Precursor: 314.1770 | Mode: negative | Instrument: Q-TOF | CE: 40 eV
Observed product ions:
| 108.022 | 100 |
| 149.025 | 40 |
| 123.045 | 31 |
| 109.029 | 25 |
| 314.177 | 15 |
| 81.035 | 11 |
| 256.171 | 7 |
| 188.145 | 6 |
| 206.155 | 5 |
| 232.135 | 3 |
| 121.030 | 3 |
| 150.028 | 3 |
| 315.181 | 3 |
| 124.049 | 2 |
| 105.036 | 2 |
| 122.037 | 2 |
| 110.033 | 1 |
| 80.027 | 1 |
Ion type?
[M-H]-
Q: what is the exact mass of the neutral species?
315.1834
Parent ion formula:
C19H24NO3-
Formula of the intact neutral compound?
C19H25NO3
How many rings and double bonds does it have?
8
Functional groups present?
amide; phenol; benzene ring
Elucidated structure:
O=C(COc1ccccc1O)NCC12CC3CC(CC(C3)C1)C2
